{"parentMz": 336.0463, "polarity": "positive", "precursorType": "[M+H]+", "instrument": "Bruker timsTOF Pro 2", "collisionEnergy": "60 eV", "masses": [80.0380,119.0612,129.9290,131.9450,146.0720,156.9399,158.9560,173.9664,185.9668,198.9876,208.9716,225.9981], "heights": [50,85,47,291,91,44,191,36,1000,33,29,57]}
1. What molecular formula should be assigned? C13H14BrN5O
2. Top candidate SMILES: Brc1cncnc1N1CCC(c2nc(C3CC3)no2)C1
3. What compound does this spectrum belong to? 5-bromo-4-[3-(3-cyclopropyl-1,2,4-oxadiazol-5-yl)pyrrolidin-1-yl]pyrimidine
